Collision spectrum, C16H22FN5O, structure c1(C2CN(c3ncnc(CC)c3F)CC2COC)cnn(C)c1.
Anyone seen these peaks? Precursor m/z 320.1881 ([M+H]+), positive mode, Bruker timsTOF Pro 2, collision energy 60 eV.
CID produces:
(77.039,2) / (80.050,6) / (85.033,7) / (93.058,2) / (94.066,6) / (95.061,10) / (100.056,5) / (105.046,5) / (107.061,3) / (112.044,40) / (121.077,4) / (125.051,4) / (126.059,6) / (127.063,10) / (131.061,2) / (132.068,3) / (133.076,4) / (139.055,58) / (142.078,4) / (154.078,100)
CCS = 179.9
